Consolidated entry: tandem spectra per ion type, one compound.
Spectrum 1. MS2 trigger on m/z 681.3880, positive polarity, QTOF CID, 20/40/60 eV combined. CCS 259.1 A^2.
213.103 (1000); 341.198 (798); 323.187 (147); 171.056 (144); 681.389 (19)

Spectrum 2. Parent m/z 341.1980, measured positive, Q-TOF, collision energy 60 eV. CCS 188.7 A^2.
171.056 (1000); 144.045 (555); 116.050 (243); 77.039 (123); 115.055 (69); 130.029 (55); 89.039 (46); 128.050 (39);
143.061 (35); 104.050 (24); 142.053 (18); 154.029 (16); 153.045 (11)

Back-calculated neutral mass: 340.1904 from 681.3880 as [2M+H]+, 340.1907 from 341.1980 as [M+H]+.
Question: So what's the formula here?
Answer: C19H24N4O2
Question: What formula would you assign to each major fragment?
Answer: from the [2M+H]+ precursor, 341.198 C19H25N4O2+; 323.187 C19H23N4O+; 213.103 C13H13N2O+; 171.056 C10H7N2O+
Question: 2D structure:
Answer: CC(C)n1ncc(C(=O)NCC2CCCC(=O)N2)c1-c1ccccc1
Question: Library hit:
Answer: N-{[(2R)-6-oxopiperidin-2-yl]methyl}-5-phenyl-1-(propan-2-yl)-1H-pyrazole-4-carboxamide
